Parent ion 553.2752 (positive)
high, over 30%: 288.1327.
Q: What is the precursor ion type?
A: [2M+Na]+
Q: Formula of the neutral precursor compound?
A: C13H19N3O3
Q: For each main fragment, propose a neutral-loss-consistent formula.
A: 288.1327 C13H19N3NaO3+
Q: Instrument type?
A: Bruker timsTOF Pro 2
Q: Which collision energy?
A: 40 eV
Q: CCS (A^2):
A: 236.4
